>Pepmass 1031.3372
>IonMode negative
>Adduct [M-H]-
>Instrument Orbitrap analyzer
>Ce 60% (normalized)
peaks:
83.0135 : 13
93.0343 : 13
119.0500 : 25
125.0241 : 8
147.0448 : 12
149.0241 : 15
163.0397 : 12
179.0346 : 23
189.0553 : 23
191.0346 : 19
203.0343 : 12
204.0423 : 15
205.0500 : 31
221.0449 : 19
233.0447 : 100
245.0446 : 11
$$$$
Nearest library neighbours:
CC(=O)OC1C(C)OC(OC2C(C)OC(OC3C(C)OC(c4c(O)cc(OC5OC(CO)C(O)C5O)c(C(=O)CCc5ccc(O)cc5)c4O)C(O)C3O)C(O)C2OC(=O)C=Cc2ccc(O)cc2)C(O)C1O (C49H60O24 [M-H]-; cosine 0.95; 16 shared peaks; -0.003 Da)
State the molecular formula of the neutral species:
C49H60O24
Elemental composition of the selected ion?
C49H59O24-
Main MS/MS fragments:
205.0500 C11H9O4-, 179.0346 C9H7O4-, 119.0500 C8H7O-
Identify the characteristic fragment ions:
163.0397 = coumarate
Candidate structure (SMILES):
CC(=O)OC1C(OC2C(C)OC(Oc3cc(O)c(C4OCC(O)C(O)C4OC4OC(C)C(O)C(O)C4O)c(O)c3C(=O)CCc3ccc(O)cc3)C(OC(=O)C=Cc3ccc(O)cc3)C2O)OC(C)C(O)C1O
